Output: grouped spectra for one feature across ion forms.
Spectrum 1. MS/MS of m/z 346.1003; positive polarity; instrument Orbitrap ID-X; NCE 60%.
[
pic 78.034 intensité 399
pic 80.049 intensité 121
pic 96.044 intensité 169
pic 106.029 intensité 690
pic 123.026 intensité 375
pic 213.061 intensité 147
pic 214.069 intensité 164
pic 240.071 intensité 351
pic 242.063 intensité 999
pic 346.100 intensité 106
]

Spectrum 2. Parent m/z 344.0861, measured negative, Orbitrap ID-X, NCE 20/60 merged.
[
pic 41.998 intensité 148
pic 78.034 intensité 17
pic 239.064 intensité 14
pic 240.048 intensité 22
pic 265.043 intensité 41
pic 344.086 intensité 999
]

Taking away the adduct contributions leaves 345.0930 from 346.1003 as [M+H]+; 345.0934 from 344.0861 as [M-H]-.
formula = C20H15N3OS
fragments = from the [M-H]- precursor, 265.043 C15H9N2OS-, 41.998 CNO-
smiles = Cc1ccc2nc(-c3ccc(NC(=O)c4cccnc4)cc3)sc2c1
